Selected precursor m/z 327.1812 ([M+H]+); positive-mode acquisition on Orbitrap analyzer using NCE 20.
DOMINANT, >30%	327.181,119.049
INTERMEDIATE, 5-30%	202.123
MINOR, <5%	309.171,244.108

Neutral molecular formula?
C18H22N4O2
Assign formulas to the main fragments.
309.171 C18H21N4O+; 202.123 C13H16NO+; 119.049 C8H7O+
Compound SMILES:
c1c(C)cccc1C(=O)N1CCC(Nc2cc(OC)ncn2)CC1
